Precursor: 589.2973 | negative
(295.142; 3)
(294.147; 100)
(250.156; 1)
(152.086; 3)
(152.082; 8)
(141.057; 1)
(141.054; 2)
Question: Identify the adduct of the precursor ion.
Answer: [2M-H]-
Question: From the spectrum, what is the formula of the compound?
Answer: C14H21N3O4
Question: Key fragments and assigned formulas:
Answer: 294.147 C14H20N3O4-, 152.082 C7H10N3O-
Question: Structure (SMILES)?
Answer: CC(C)n1nccc1C(=O)NC1(CC(=O)O)CCOCC1
Question: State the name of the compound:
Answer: 2-{4-[1-(propan-2-yl)-1H-pyrazole-5-amido]oxan-4-yl}acetic acid
Question: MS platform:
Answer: Bruker timsTOF Pro 2
Question: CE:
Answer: stepped 20/40/60 eV
Question: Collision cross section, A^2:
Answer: 239.2
